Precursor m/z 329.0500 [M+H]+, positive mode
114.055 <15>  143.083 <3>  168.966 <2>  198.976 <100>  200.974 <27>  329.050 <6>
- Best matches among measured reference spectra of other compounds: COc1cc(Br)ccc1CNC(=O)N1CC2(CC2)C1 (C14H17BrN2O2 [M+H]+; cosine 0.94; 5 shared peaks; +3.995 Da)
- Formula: C13H17BrN2O3
- Precursor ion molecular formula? C13H18BrN2O3+
- Main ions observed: 198.976 C8H8BrO+, 114.055 C5H8NO2+
- Which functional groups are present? alcohol, methoxy, urea, benzene ring, aryl bromide
- SMILES: COc1cc(Br)ccc1CNC(=O)N1CC(CO)C1
- Instrument: Bruker timsTOF Pro 2
- CE: 20 eV
- CCS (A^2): 169.3
